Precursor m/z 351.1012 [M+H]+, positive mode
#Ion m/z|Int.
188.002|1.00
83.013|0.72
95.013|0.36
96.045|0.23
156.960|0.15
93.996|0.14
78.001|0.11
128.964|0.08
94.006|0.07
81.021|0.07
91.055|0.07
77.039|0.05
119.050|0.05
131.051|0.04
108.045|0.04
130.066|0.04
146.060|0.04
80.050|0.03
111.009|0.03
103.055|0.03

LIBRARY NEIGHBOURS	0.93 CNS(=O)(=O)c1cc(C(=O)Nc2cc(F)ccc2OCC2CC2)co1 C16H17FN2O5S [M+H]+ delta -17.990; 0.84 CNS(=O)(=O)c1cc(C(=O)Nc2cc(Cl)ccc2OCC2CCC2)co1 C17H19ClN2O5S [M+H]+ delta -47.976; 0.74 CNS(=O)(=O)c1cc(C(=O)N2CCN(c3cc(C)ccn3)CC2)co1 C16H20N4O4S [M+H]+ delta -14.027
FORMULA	C16H18N2O5S
SMILES	CNS(=O)(=O)c1cc(C(=O)Nc2ccccc2OCC2CC2)co1
INSTRUMENT	Bruker timsTOF Pro 2
COLLISION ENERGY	60 eV
CCS	185.0
